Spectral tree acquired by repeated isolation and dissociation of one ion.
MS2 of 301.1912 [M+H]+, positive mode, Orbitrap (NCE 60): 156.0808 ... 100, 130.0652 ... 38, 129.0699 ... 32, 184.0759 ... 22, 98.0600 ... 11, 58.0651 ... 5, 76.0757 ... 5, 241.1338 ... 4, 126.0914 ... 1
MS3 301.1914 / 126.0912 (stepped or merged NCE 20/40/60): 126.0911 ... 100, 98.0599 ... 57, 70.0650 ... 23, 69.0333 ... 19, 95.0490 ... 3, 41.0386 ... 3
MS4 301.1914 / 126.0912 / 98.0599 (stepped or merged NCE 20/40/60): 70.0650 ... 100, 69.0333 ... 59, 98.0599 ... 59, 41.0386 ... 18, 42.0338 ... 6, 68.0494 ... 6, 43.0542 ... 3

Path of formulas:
C18H25N2O2+, minus C11H13NO gives C7H12NO+, minus C2H4 gives C5H8NO+
1. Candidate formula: C18H24N2O2
2. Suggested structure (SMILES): CC(C)OCCCN1C(=O)CCC1c1c[nH]c2ccccc12
